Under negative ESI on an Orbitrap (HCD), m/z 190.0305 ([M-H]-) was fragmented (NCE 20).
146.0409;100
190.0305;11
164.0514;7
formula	C10H6FNO2
precursor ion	C10H5FNO2-
fragments	146.0409 C9H5FN-
smiles	O=C(O)c1cnc2c(F)cccc2c1
name	8-Fluoroquinoline-3-carboxylic acid
